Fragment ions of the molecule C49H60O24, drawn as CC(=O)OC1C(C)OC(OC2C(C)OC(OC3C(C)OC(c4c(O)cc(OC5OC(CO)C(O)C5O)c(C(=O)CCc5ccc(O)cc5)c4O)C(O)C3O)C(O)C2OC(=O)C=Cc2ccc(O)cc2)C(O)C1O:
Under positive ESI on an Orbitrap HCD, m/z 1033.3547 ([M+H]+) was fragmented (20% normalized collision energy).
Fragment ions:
# Product m/z | I | ion
111.044 | 17 | C6H7O2+
147.044 | 100 | C9H7O2+
171.065 | 15 | C8H11O4+
189.076 | 24 | C8H13O5+
275.091 | 15 | 
293.102 | 42 | 
335.112 | 12 | 
